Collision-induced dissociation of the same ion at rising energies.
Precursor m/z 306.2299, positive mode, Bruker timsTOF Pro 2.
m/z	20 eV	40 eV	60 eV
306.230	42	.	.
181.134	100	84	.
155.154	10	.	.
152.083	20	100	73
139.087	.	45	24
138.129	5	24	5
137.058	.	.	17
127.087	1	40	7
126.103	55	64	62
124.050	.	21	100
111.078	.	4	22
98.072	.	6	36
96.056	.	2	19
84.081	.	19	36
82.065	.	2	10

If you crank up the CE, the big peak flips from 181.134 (C10H17N2O+) to 124.050 (C5H6N3O+).
Q: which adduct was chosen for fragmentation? [M+H]+. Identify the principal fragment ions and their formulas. 181.134 C10H17N2O+; 152.083 C7H10N3O+; 139.087 C7H11N2O+; 138.129 C9H16N+; 137.058 C6H7N3O+; 127.087 C6H11N2O+; 126.103 C6H12N3+; 124.050 C5H6N3O+. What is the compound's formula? C16H27N5O. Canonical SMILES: CCc1cc(NC(=O)NC2CCN(CC3CC3)CC2)n(C)n1.
